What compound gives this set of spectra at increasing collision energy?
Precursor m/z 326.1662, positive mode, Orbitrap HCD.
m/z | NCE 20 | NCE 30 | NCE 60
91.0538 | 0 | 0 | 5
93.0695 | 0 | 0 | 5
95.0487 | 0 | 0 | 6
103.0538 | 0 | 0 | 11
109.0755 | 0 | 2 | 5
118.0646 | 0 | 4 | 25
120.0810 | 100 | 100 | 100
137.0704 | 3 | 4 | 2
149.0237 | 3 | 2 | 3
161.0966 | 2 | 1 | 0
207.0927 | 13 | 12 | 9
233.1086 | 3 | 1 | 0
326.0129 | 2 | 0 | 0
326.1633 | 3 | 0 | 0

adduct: [M+H]+
fragments: 207.0927 C14H11N2+; 120.0810 C8H10N+; 118.0646 C8H8N+; 103.0538 C8H7+
formula: C22H19N3
smiles: N#Cc1ccc(C2N(c3ccccc3)CCN2c2ccccc2)cc1
